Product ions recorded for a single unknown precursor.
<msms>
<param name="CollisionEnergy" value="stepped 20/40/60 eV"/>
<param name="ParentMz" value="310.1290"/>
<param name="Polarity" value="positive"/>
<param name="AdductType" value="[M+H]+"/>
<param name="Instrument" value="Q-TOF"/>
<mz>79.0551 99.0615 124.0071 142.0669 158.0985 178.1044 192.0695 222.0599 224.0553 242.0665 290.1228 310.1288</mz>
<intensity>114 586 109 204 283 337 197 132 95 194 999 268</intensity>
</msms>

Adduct [M+H]+ -> M = 310.1290 - 1.0073 = 309.1217 Da
Of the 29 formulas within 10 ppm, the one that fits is C13H21F2NO3S (+2.3 ppm, RDBE 3).
Consistent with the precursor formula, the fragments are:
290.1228 C13H21FNO3S+, loss of hydrogen fluoride (FH)
192.0695 C7H14NO3S+, loss of C6H8F2
178.1044 C8H14F2NO+, loss of C5H8O2S
158.0985 C8H13FNO+, loss of C5H9FO2S
99.0615 C6H8F+, loss of C7H14FNO3S
Here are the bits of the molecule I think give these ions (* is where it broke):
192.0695 *NC(=O)CS(=O)(=O)C1CCCC1
178.1044 *CC(=O)NC1CCC(F)(F)CC1
The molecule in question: 2-(cyclopentanesulfonyl)-N-(4,4-difluorocyclohexyl)acetamide (C13H21F2NO3S), SMILES O=C(CS(=O)(=O)C1CCCC1)NC1CCC(F)(F)CC1.
